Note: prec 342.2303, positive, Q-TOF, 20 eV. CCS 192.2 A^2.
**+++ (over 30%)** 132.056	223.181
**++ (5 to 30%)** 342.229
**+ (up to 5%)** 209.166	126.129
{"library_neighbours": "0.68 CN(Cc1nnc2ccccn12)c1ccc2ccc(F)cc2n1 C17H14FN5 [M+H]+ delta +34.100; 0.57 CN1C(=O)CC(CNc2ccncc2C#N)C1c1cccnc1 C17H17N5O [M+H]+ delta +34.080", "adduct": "[M+H]+", "formula": "C19H27N5O", "smiles": "O=C(NCC1CCCCC1)C1CCCN1Cc1cnc2cnccn12", "name": "N-(cyclohexylmethyl)-1-({imidazo[1,2-a]pyrazin-3-yl}methyl)pyrrolidine-2-carboxamide"}
